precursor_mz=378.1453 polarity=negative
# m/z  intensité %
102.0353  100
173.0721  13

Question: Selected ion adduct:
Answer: [M-H]-
Question: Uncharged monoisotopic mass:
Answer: 379.1532
Question: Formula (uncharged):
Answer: C21H21N3O4
Question: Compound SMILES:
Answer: CCn1nc(C(=O)OCC(=O)Nc2cc(C)ccc2C)c2ccccc2c1=O
Question: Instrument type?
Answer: Bruker timsTOF Pro 2
Question: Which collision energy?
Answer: 40 eV
Question: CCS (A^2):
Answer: 196.6
